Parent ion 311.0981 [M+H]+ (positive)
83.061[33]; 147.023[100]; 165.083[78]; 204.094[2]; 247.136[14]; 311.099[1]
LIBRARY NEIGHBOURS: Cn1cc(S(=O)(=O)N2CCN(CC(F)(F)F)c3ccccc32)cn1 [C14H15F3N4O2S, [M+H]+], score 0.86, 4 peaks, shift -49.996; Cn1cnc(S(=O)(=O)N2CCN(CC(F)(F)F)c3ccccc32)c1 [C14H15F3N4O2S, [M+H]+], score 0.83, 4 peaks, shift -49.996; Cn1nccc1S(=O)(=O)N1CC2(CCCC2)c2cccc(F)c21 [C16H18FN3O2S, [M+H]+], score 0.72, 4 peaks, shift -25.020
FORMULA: C13H15FN4O2S
RDBE: 8
GROUPS: aniline nitrogen; sulfonamide; benzene ring; imidazole; aryl fluoride
SMILES: CN1CCN(S(=O)(=O)c2cn(C)cn2)c2cc(F)ccc21
NAME: 6-fluoro-1-methyl-4-[(1-methyl-1H-imidazol-4-yl)sulfonyl]-1,2,3,4-tetrahydroquinoxaline
INSTRUMENT: Bruker timsTOF Pro 2
COLLISION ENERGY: 20 eV
CCS: 165.2
